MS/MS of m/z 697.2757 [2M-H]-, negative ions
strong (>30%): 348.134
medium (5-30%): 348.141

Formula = C20H19N3O3
Instrument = Bruker timsTOF Pro 2
Collision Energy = 40 eV
Ccs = 264.3
